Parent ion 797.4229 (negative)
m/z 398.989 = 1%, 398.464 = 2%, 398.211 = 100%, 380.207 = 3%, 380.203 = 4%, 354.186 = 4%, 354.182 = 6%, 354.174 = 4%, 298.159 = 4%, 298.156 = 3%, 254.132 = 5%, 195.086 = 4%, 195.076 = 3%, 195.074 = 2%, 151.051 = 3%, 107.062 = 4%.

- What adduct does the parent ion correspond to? [2M-H]-
- What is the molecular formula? C22H29N3O4
- What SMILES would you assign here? CC1Cc2c(C(=O)N(Cc3ccccc3)CC3(O)CCOCC3)n[nH]c2C(C)O1
- Which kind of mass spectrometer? Bruker timsTOF Pro 2
- Which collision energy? 60 eV
- CCS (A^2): 285.4
